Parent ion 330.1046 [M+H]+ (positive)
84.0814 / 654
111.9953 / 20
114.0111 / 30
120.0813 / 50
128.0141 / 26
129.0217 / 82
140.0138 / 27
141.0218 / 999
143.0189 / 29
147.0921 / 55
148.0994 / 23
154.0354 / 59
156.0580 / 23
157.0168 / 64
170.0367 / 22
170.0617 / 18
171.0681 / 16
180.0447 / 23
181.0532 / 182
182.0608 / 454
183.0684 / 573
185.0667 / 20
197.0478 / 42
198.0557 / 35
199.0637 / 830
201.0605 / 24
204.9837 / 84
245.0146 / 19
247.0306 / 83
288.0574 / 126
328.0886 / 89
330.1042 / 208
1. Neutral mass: 329.0965
2. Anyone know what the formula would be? C14H20ClN3O2S
3. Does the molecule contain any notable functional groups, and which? sulfonamide, pyridine, piperidine, pyrrolidine, aryl chloride
4. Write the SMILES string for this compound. O=S(=O)(c1cnc(N2CCCCC2)c(Cl)c1)N1CCCC1
5. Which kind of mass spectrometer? Bruker timsTOF Pro 2
6. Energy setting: 40 eV
7. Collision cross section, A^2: 178.9
